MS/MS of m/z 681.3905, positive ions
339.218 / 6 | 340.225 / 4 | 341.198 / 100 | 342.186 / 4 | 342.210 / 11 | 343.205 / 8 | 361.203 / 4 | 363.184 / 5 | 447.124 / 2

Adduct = [2M+H]+
Formula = C19H24N4O2
Instrument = Bruker timsTOF Pro 2
Collision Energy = 40 eV
Ccs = 262.9
